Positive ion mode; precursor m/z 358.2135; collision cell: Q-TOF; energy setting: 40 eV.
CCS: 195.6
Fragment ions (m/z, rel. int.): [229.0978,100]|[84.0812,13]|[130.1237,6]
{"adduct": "[M+H]+", "formula": "C20H27N3O3", "fragments": "229.0978 C13H13N2O2+, 130.1237 C7H16NO+, 84.0812 C5H10N+", "smiles": "CCOC1CCN(C(=O)c2nn(-c3cccc(C(C)C)c3)cc2O)CC1", "name": "3-(4-ethoxypiperidine-1-carbonyl)-1-[3-(propan-2-yl)phenyl]-1H-pyrazol-4-ol"}
